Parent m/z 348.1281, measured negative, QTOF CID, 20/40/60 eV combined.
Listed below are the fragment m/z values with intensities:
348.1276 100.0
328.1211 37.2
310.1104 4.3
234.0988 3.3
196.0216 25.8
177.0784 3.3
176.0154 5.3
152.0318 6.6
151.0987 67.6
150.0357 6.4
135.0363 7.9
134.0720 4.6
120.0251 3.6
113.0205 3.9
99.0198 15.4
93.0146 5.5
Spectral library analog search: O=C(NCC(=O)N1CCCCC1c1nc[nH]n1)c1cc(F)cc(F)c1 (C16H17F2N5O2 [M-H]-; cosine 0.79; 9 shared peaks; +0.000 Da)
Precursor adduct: [M-H]-
MolecularFormula: C16H17F2N5O2
Predicted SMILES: O=C(NCC(=O)N1CCCCC1c1nc[nH]n1)c1ccc(F)cc1F
